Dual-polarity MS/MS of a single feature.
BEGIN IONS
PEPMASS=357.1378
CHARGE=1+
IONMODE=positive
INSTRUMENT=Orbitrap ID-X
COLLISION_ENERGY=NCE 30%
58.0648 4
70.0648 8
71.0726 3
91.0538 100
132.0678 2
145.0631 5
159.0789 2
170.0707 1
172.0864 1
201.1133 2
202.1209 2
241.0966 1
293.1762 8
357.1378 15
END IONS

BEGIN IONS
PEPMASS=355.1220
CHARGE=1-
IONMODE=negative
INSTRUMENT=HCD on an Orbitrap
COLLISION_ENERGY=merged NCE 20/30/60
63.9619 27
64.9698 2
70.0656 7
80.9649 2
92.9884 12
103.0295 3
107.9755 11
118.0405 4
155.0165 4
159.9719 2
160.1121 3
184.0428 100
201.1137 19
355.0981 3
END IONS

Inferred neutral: 356.1305 from 357.1378 as [M+H]+; 356.1293 from 355.1220 as [M-H]-
1. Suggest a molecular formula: C18H20N4O2S
2. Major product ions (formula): from the [M-H]- precursor, 201.1137 C11H13N4-; 184.0428 C8H10NO2S-; 92.9884 CH3NO2S-; 70.0656 C4H8N-; 63.9619 O2S-
3. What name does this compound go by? N-[1-(6-cyanopyridin-3-yl)pyrrolidin-3-yl]-N-methyl-1-phenylmethanesulfonamide
4. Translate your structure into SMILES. CN(C1CCN(c2ccc(C#N)nc2)C1)S(=O)(=O)Cc1ccccc1
